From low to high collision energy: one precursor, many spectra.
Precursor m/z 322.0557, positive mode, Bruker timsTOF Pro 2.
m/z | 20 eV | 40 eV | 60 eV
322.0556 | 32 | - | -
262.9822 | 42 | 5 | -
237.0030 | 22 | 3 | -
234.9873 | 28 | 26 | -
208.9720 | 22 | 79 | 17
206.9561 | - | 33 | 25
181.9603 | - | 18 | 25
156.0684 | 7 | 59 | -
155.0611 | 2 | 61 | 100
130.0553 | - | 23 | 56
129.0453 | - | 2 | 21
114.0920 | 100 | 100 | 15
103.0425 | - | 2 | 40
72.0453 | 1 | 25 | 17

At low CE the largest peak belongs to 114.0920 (C6H12NO+); by high CE, 155.0611 (C10H7N2+) is largest.
What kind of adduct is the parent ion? [M+H]+. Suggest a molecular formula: C14H16BrN3O. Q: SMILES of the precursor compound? CCCNC(=O)C1CN(c2ccc(Br)cc2C#N)C1.
